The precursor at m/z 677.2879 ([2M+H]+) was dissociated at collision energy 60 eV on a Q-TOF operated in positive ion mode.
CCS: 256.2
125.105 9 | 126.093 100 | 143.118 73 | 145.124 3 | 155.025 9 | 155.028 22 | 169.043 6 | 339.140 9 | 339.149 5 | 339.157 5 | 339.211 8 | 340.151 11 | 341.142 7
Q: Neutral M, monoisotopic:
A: 338.1397
Q: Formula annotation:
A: C17H23ClN2O3
Q: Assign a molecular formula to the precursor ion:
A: C34H47Cl2N4O6+
Q: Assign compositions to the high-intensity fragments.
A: 169.043 C9H10ClO+; 143.118 C7H15N2O+; 126.093 C7H12NO+
Q: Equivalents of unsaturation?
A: 7
Q: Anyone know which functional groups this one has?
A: amide; methoxy; benzene ring; piperidine; aryl chloride
Q: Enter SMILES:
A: COc1ccc(CCC(=O)N2CCC(CC(N)=O)CC2)cc1Cl
